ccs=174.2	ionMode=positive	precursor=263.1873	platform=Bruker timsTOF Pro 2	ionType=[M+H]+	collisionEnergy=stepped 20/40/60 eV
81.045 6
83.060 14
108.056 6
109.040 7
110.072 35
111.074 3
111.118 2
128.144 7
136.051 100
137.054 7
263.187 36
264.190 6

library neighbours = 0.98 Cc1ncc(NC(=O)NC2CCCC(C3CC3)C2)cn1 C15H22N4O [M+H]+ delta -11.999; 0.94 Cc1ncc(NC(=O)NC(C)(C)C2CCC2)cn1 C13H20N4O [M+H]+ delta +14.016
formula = C14H22N4O
groups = urea, pyrimidine
smiles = C1CCCCC(CNC(=O)Nc2cnc(C)nc2)C1
